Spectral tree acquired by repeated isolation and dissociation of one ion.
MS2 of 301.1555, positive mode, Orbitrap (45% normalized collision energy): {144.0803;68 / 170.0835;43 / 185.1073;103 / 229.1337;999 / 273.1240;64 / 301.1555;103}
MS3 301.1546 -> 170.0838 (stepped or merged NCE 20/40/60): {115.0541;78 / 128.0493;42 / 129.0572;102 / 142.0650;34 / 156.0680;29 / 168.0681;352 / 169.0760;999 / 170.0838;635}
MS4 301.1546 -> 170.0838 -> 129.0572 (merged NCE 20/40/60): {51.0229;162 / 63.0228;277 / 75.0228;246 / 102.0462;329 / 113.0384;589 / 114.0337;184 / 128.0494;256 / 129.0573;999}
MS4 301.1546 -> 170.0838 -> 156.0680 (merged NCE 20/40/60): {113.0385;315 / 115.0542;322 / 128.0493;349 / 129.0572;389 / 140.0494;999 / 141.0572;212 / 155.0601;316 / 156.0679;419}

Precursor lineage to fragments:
C17H21N2O3+ -(C6H11O3)-> C11H10N2+ -(C2H3N)-> C9H7N+
C17H21N2O3+ -(C6H11O3)-> C11H10N2+ -(CH2)-> C10H8N2+
{"adduct": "[M+H]+", "formula": "C17H20N2O3", "smiles": "CCOC(=O)c1cnc2ccc(C)cc2c1N1CCOCC1"}
